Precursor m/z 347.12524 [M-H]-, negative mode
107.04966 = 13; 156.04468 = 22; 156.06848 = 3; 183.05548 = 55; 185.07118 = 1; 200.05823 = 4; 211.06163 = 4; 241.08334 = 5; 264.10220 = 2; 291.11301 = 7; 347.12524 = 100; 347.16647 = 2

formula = C18H16N6O2
fragments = 241.08334 C11H9N6O-; 211.06163 C11H7N4O-; 183.05548 C11H7N2O-; 156.04468 C10H6NO-; 107.04966 C7H7O-
groups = ester, benzene ring, pyridine
smiles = CC1=C(C(=O)OCc2ccccc2)C(c2ccccn2)n2nnnc2N1
instrument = Orbitrap ID-X
collision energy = NCE 20%
